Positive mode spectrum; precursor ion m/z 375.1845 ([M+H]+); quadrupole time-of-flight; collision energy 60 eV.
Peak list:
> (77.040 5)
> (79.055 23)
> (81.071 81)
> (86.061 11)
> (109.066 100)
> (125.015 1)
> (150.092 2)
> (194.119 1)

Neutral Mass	374.1761
Precursor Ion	C21H28ClN2O2+
Fragments	109.066 C7H9O+; 86.061 C4H8NO+; 81.071 C6H9+; 79.055 C6H7+; 77.040 C6H5+
Diagnostic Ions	77.040 = phenyl
Formula	C21H27ClN2O2
Rdbe	9
Smiles	C1CCCC(C(=O)N2CC(Cc3ccccc3Cl)C2)C1N1CCCC1=O
